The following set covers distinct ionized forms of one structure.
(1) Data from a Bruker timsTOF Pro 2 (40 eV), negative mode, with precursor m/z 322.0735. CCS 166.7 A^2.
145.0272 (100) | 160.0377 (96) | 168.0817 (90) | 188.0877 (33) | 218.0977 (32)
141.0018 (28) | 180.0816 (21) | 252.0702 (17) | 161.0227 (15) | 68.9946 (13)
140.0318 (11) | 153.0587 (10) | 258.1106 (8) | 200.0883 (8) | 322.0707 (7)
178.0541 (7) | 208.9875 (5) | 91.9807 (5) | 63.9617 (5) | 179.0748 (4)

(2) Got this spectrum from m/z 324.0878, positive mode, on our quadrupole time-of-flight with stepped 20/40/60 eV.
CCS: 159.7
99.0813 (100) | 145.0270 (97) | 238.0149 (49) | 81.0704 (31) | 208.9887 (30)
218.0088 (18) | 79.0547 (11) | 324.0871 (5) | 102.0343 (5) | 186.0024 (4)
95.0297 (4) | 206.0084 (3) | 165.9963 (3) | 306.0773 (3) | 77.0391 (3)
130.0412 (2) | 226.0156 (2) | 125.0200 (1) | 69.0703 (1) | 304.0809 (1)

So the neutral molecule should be 323.0808 from 322.0735 as [M-H]-, 323.0805 from 324.0878 as [M+H]+.
1. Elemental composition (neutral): C13H16F3NO3S
2. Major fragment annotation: from the [M-H]- precursor, 252.0702 C12H14NO3S-; 178.0541 C6H12NO3S-; 145.0272 C7H4F3-; 141.0018 C6H5O2S-; 68.9946 CF3-
3. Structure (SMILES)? O=S(=O)(NCC1CCOCC1)c1ccccc1C(F)(F)F
